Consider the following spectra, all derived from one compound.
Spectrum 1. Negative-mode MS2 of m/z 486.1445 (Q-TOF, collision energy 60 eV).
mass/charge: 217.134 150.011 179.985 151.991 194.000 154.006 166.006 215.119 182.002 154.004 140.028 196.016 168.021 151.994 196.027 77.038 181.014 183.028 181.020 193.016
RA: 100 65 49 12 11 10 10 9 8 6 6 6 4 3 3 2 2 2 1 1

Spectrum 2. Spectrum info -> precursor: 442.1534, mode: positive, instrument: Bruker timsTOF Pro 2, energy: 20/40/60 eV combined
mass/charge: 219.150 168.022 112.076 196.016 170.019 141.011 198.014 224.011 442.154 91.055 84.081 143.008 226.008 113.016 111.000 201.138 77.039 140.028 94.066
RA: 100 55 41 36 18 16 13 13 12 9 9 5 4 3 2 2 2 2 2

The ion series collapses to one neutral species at 441.1463 from 486.1445 as [M+HCOO]-, 441.1461 from 442.1534 as [M+H]+.
Which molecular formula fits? C23H24ClN3O4. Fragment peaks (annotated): from the [M+H]+ precursor, 219.150 C13H19N2O+; 196.016 C9H7ClNO2+; 168.022 C8H7ClNO+; 141.011 C7H6ClO+; 112.076 C6H10NO+. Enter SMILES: O=C(NCc1ccccc1)C1CCN(C(=O)CN2C(=O)COc3ccc(Cl)cc32)CC1.
